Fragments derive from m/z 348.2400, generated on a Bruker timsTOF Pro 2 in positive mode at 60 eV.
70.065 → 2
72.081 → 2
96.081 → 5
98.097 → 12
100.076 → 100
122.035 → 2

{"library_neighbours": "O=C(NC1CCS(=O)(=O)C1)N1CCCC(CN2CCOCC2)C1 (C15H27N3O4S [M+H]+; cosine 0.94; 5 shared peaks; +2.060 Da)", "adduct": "[M+H]+", "candidate_formulas": "C15H30FN5O3 (-1.6 ppm), C18H29N5O2 (+1.7 ppm), C17H34ClN3O2 (-3.5 ppm), C13H27F2N9 (-8.7 ppm); 14 CHNOPSFCl formulas within 10 ppm", "formula": "C18H29N5O2", "fragments": "100.076 C5H10NO+; 98.097 C6H12N+; 96.081 C6H10N+", "diagnostic_ions": "100.076 = methylene-morpholinium", "smiles": "O=C(Nc1cnn(CC2CC2)c1)N1CCCC(CN2CCOCC2)C1", "name": "(3S)-N-[1-(cyclopropylmethyl)-1H-pyrazol-4-yl]-3-[(morpholin-4-yl)methyl]piperidine-1-carboxamide"}
